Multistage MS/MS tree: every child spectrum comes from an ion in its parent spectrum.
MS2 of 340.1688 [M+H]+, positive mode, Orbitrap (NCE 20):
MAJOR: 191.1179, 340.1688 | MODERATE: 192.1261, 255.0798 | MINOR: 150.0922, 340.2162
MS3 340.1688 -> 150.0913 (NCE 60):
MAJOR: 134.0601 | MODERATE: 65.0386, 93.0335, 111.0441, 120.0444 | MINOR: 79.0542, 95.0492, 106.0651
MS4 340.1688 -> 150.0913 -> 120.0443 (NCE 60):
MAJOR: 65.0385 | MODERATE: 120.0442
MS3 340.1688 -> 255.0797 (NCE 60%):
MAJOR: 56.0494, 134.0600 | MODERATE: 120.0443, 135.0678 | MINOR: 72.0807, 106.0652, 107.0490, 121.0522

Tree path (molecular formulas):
C16H26N3O3S+ -(C7H14N2O2S)-> C9H12NO+ -(C2H6)-> C7H6NO+
C16H26N3O3S+ -(C5H11N)-> C11H15N2O3S+
Formula	C16H25N3O3S
Smiles	COc1ccccc1N1CCN(S(=O)(=O)N2CCC(C)C2)CC1
